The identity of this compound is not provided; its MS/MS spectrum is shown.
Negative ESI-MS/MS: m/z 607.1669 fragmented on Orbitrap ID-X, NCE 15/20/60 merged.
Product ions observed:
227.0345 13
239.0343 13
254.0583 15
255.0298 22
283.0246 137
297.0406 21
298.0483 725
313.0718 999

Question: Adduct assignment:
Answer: [M-H]-
Question: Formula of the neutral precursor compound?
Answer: C28H32O15
Question: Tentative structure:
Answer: COc1ccc(-c2coc3cc(OC4OC(COC5OCC(O)C(O)C5O)C(O)C(O)C4O)c(OC)c(O)c3c2=O)cc1
Question: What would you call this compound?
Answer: Kakkalide
Question: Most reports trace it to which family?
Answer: Fabaceae
